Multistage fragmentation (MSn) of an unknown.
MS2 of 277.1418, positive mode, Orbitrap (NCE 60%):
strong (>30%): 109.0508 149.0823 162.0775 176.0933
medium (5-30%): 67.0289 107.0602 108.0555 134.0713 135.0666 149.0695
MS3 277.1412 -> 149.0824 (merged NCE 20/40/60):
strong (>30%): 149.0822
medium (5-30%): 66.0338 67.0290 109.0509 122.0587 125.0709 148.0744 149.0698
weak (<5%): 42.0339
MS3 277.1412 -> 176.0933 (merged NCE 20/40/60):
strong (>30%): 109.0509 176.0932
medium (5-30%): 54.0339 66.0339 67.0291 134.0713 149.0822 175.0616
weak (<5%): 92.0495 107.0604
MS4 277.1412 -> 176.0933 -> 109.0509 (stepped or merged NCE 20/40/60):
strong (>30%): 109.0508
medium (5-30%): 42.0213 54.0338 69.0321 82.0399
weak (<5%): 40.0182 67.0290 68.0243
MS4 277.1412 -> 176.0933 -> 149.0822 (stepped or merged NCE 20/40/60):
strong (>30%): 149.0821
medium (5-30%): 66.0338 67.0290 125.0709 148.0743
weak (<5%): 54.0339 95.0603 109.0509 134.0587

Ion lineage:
C12H17N6O2+ -(C4H7NO2)-> C8H10N5+ -(CHN)-> C7H9N4+
adduct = [M+H]+
formula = C12H16N6O2
smiles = CNC(=O)C1CN(c2cc(C)nc3ncnn23)CCO1
